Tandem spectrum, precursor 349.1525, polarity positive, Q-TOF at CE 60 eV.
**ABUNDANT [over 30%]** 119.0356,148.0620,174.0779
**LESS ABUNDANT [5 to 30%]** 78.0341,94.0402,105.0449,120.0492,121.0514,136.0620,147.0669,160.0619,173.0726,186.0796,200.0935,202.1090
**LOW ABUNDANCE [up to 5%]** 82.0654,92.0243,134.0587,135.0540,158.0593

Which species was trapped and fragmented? [M+H]+
What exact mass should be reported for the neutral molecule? 348.1447
Which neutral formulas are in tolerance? C11H21ClF4N6 (0.0 ppm), C17H16N8O (+1.5 ppm), C18H30Cl2S (+2.0 ppm), C11H21ClN8O3 (+7.8 ppm), C14H26ClN4O2P (-8.5 ppm); 67 CHNOPSFCl formulas within 10 ppm
Candidate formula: C17H16N8O
Annotated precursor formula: C17H17N8O+
Annotate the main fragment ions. 200.0935 C10H10N5+; 174.0779 C8H8N5+; 160.0619 C7H6N5+; 148.0620 C6H6N5+; 136.0620 C5H6N5+; 121.0514 C5H5N4+; 119.0356 C5H3N4+; 78.0341 C5H4N+
Predicted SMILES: c1ccc(-c2noc(C3CCN(c4ncnc5nc[nH]c45)CC3)n2)nc1
